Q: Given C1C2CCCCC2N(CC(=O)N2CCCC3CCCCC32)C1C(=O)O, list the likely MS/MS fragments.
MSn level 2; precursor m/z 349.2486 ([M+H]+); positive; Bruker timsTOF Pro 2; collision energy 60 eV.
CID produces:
high (over 30%) at m/z 88.0396 [C3H6NO2+], 109.1021 [C8H13+], 136.1132 [C9H14N+], 154.1234 [C9H16NO+], 182.1186 [C10H16NO2+].
mid (5 to 30%) at m/z 79.0550 [C6H7+], 81.0703 [C6H9+], 91.0548 [C7H7+], 95.0858 [C7H11+], 107.0861 [C8H11+], 119.0861 [C9H11+], 124.1129 [C8H14N+].
CCS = 187.9
